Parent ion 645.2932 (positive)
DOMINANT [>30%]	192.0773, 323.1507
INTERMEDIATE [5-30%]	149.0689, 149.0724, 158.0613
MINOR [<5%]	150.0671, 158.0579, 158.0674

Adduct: [2M+H]+
Monoisotopic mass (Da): 322.1430
What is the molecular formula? C18H18N4O2
Which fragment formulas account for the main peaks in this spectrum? 323.1507 C18H19N4O2+, 192.0773 C9H10N3O2+, 158.0613 C10H8NO+
Candidate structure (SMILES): O=c1c2c(ncn1C)CN(C(=O)c1cc3ccc(C)cc3[nH]1)CC2
MS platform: Bruker timsTOF Pro 2
Energy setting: stepped 20/40/60 eV
CCS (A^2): 245.2
